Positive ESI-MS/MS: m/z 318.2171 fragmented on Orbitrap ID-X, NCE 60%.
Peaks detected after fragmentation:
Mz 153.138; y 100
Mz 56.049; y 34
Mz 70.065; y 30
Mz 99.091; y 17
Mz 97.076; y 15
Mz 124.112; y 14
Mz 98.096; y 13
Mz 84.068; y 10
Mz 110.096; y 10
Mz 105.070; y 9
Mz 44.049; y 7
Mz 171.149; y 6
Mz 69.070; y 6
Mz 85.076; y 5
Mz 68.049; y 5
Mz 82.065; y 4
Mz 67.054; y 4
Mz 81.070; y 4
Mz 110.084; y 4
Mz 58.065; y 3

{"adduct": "[M+H]+", "formula": "C18H27N3O2", "groups": "alcohol; tertiary amine; urea; benzene ring; piperazine", "smiles": "O=C(NCCc1ccccc1)N1CCN(CC(O)C2CC2)CC1"}
